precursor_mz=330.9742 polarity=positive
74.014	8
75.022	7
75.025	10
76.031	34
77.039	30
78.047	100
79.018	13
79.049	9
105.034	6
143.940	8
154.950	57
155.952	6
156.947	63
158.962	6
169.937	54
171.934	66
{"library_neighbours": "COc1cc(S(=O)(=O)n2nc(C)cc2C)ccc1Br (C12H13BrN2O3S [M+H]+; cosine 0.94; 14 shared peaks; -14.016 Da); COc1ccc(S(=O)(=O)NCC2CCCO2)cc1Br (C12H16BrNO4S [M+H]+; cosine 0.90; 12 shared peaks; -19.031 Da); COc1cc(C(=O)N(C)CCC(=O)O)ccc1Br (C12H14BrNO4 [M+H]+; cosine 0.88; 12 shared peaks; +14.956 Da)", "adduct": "[M+H]+", "formula": "C11H11BrN2O3S", "fragments": "169.937 C6H3BrO+; 154.950 C6H4Br+; 78.047 C6H6+", "diagnostic_ions": "77.039 = phenyl", "smiles": "COc1cc(S(=O)(=O)n2ccnc2C)ccc1Br", "name": "1-(4-bromo-3-methoxybenzenesulfonyl)-2-methyl-1H-imidazole", "instrument": "Bruker timsTOF Pro 2", "collision_energy": "60 eV", "ccs": "162.5"}
